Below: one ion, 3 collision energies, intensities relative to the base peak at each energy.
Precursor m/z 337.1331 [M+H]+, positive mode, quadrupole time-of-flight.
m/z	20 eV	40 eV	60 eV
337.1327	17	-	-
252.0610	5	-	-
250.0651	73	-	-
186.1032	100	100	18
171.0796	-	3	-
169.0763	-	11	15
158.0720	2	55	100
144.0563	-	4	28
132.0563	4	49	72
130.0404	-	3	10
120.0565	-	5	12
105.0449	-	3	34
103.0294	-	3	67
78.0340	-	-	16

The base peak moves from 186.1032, C11H12N3+, at the lowest energy to 158.0720, C9H8N3+, at the highest.
FORMULA	C15H20N4O3S
SMILES	N#Cc1cccnc1N1CCCC(S(=O)(=O)N2CCOCC2)C1
NAME	2-[3-(morpholine-4-sulfonyl)piperidin-1-yl]pyridine-3-carbonitrile
